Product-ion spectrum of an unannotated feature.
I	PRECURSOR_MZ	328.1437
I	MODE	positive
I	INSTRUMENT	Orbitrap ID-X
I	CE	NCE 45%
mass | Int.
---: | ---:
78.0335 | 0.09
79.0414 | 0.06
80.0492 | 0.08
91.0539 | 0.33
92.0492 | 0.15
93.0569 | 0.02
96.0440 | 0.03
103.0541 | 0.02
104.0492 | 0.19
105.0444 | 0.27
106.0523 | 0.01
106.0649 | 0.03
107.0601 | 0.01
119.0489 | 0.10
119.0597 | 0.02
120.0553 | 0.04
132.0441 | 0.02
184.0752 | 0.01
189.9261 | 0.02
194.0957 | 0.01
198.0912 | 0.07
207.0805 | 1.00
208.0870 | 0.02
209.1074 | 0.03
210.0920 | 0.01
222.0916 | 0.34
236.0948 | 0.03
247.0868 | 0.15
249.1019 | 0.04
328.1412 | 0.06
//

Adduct [M+H]+ -> M = 328.1437 - 1.0073 = 327.1364 Da
A 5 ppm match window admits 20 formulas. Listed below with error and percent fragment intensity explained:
C13H21N5O3S -0.3 ppm, 85%
C11H15F2N9O -1.0 ppm, 99%
C21H17N3O -2.3 ppm, 99%
C13H19ClFN7 -3.1 ppm, 98%
C14H22N3O4P +5.0 ppm, 94%
Candidate C21H17N3O preferred (-2.3 ppm, RDBE 15); candidates such as C11H15F2N9O achieve the same coverage only with more heteroatom kinds.
Fragment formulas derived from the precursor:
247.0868 C16H11N2O+, loss of C5H7N
222.0916 C15H12NO+, loss of C6H6N2
207.0805 C15H11O+, loss of C6H7N3
119.0489 C8H7O+, loss of C13H11N3
105.0444 C6H5N2+, loss of C15H13NO
104.0492 C7H6N+, loss of C14H12N2O
92.0492 C6H6N+, loss of C15H12N2O
91.0539 C7H7+, loss of C14H11N3O; benzyl/tropylium
78.0335 C5H4N+, loss of C16H14N2O
These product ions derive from c1ccc(C2=NN3C(C2)c2ccccc2OC3c2cccnc2)cc1, molecular formula C21H17N3O.
